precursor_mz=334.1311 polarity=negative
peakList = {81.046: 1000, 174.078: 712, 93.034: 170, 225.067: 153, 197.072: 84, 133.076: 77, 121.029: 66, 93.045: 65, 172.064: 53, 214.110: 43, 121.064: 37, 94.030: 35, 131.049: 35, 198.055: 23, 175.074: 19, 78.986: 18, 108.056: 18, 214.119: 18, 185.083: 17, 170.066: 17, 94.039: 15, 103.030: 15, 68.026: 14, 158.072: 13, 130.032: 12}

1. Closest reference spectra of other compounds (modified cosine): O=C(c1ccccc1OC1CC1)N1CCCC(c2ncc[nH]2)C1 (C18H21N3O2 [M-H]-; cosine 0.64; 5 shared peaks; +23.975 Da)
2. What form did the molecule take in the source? [M-H]-
3. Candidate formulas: C18H17N5O2 (+0.5 ppm), C11H22F4N3O2P (-0.6 ppm), C12H23Cl2N7 (-2.5 ppm), C14H25NO6S (-5.6 ppm), C12H22ClN5O4 (+7.0 ppm); 48 CHNOPSFCl formulas within 10 ppm
4. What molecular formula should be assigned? C18H17N5O2
5. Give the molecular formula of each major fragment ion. 225.067 C13H9N2O2-, 197.072 C12H9N2O-, 93.034 C6H5O-
6. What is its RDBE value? 13
7. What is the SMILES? C1(n2cnnc2CNC(=O)c2ccccc2Oc2cccnc2)CC1
8. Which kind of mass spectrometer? Bruker timsTOF Pro 2
9. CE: 40 eV
10. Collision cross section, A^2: 174.5
